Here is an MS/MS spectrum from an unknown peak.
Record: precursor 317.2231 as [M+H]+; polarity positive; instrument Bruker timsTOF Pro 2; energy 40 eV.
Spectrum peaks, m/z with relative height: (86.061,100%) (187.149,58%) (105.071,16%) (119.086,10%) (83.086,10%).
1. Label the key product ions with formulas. 187.149 C14H19+; 105.071 C8H9+; 86.061 C4H8NO+
2. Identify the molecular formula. C19H28N2O2
3. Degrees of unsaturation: 7
4. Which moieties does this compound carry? amide, secondary amine, benzene ring, morpholine
5. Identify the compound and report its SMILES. C1CCCCC1c1ccc(CCNC(=O)C2COCCN2)cc1
6. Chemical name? (3R)-N-[2-(4-cyclohexylphenyl)ethyl]morpholine-3-carboxamide
